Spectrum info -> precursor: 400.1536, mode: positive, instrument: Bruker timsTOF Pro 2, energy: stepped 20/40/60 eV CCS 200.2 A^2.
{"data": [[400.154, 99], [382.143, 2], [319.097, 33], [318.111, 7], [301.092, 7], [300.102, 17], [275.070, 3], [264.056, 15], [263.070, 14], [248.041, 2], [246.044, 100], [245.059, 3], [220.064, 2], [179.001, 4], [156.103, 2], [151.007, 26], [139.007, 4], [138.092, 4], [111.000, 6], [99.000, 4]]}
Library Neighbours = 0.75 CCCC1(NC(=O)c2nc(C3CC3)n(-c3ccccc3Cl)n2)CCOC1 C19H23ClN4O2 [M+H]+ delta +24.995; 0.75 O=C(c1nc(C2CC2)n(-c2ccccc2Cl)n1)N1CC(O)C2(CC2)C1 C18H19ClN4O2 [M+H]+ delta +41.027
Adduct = [M+H]+
Candidate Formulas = C17H25N3O6S (-0.2 ppm), C20H22ClN5O2 (+0.3 ppm), C15H28Cl2FN5S (+9.2 ppm), C14H22FN9S2 (+9.9 ppm); 120 CHNOPSFCl formulas within 10 ppm
Formula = C20H22ClN5O2
Precursor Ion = C20H23ClN5O2+
Fragments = 318.111 C15H17ClN5O+; 275.070 C13H12ClN4O+; 263.070 C12H12ClN4O+; 246.044 C12H9ClN3O+; 245.059 C12H10ClN4+; 138.092 C8H12NO+; 111.000 C6H4Cl+
Rdbe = 12
Smiles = O=C(NC1CN(C(=O)c2nc(C3CC3)n(-c3ccccc3Cl)n2)C1)C1CCC1
